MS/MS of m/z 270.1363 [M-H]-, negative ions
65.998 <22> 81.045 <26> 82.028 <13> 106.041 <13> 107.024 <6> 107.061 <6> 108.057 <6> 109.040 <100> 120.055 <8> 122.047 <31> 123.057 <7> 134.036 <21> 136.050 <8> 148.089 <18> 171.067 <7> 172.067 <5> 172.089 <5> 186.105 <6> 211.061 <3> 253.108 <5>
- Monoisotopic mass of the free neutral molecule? 271.1433
- Which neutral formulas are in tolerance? C14H17N5O (+1.0 ppm), C10H22FNO6 (+1.7 ppm), C11H18FN5O2 (-3.2 ppm); 15 CHNOPSFCl formulas within 10 ppm
- Elemental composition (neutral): C14H17N5O
- Moieties: pyrimidine
- Output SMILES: Cc1cc(NCc2nc(C)cc(=O)[nH]2)nc(C2CC2)n1
- Instrument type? Bruker timsTOF Pro 2
- Collision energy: 60 eV
- CCS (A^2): 176.3
